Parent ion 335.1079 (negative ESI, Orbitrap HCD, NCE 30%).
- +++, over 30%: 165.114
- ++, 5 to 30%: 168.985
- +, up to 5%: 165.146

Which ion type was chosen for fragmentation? [M-H]-. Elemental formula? C16H18ClFN4O. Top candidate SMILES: c1(Cl)cccc(F)c1CC(=O)N1CCC(c2n[nH]c(C)n2)CC1. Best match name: 2-(2-CHLORO-6-FLUOROPHENYL)-1-[4-(5-METHYL-4H-1,2,4-TRIAZOL-3-YL)PIPERIDIN-1-YL]ETHAN-1-ONE.
